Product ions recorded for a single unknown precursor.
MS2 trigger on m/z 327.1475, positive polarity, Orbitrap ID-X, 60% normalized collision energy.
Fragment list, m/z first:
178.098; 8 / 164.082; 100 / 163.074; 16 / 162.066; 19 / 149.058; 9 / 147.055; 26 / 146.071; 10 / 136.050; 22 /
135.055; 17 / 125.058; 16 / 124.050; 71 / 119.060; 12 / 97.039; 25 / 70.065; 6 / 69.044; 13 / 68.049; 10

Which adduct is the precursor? [M+H]+
Formula: C14H22N4O3S
Substance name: N-[1-(3-PROPOXYPYRAZIN-2-YL)PYRROLIDIN-3-YL]CYCLOPROPANESULFONAMIDE
Resolved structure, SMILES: C(C)COc1nccnc1N1CCC(NS(=O)(=O)C2CC2)C1
